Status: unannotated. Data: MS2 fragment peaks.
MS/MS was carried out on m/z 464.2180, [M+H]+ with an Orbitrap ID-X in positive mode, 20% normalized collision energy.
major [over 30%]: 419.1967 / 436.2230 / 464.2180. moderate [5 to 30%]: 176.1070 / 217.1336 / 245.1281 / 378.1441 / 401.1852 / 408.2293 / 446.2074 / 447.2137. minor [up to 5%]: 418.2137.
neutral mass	463.2107
precursor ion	C26H30N3O5+
formula	C26H29N3O5
rdbe	14
class	1-benzopyrans
groups	lactam; alcohol; benzene ring; piperazine; pyrrolidine
name	(-)-Notoamide U
smiles	C1=CC(C)(C)Oc2ccc3c(c21)[N+]([O-])=C1C3(O)CC23NC(=O)C4(CCCN4C2=O)CC3C1(C)C
